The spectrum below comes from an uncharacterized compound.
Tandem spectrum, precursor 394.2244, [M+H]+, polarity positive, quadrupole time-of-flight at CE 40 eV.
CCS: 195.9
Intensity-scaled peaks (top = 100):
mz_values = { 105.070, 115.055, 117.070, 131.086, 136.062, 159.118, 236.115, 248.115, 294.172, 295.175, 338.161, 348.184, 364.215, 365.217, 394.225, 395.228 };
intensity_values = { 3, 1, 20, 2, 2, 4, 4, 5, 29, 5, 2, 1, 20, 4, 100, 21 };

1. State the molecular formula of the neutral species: C22H27N5O2
2. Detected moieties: alcohol; aniline nitrogen; benzene ring; imidazole; pyrimidine
3. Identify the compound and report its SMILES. O1CC(CO)(Cn2cnc3c(N4CCc5ccccc5C(C)(C)C4)ncnc32)C1
4. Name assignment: (3-{[6-(1,1-dimethyl-2,3,4,5-tetrahydro-1H-3-benzazepin-3-yl)-9H-purin-9-yl]methyl}oxetan-3-yl)methanol
